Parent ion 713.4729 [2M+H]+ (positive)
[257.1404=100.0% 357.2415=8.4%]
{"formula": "C19H28N6O", "groups": "amide, tertiary amine, aniline nitrogen, benzene ring, piperazine", "smiles": "CC(C)(C)n1cc(CNc2ccc(C(=O)N3CCN(C)CC3)cc2)nn1", "instrument": "Bruker timsTOF Pro 2", "collision_energy": "40 eV", "ccs": "274.8"}
